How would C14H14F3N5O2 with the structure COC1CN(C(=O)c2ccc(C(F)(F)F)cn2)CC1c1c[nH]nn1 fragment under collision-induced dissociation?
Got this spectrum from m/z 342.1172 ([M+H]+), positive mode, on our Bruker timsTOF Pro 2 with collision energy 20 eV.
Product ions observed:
Large (over 30%) at m/z 342.118.
Medium (5 to 30%) at m/z 297.085, 282.086, 264.075, 256.070, 174.017, 108.069.
Ion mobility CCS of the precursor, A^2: 172.0
